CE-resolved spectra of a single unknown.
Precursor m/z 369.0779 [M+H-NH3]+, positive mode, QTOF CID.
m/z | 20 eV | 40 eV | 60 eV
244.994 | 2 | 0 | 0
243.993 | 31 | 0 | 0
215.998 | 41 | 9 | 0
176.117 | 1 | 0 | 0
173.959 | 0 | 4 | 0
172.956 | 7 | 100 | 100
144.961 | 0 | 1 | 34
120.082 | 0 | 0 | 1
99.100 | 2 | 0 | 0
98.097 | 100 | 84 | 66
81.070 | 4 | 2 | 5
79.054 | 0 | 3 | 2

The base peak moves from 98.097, C6H12N+, at the lowest energy to 172.956, C7H3Cl2O+, at the highest.
Predicted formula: C17H21Cl2N3O3. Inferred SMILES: CC(NC(=O)c1cccc(Cl)c1Cl)C(=O)NC1(C(N)=O)CCCCC1. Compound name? 1-{2-[(2,3-dichlorophenyl)formamido]propanamido}cyclohexane-1-carboxamide.
